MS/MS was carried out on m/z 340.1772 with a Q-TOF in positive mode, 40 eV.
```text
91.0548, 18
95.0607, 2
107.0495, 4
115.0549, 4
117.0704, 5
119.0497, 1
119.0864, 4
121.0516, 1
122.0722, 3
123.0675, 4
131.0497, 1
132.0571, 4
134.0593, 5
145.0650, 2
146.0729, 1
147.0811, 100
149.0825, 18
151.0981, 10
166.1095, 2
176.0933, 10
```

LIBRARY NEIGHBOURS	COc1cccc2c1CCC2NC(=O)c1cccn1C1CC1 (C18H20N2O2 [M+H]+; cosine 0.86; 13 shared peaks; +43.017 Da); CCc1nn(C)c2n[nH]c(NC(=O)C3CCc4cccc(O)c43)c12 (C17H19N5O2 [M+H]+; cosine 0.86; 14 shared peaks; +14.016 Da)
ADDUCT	[M+H]+
CANDIDATE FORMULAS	C18H21N5O2 (+1.2 ppm), C13H24F3N5S (-1.6 ppm), C10H22F5N5O2 (+1.6 ppm); 33 CHNOPSFCl formulas within 10 ppm
FORMULA	C18H21N5O2
DIAGNOSTIC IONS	107.0495 = hydroxybenzyl; 91.0548 = benzyl/tropylium
GROUPS	amide; methoxy; benzene ring; pyrazole
SMILES	CCc1nn(C)c2[nH]nc(NC(=O)C3CCc4ccc(OC)cc43)c12
